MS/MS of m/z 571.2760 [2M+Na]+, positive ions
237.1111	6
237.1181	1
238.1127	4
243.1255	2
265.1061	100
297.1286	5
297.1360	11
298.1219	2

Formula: C14H18N4O2
Fragments: 265.1061 C13H14N4NaO+, 237.1111 C12H14N4Na+
Smiles: COC(C)(C(=O)Nc1nc(C)n(C)n1)c1ccccc1
Instrument: Bruker timsTOF Pro 2
Collision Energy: 60 eV
Ccs: 240.6
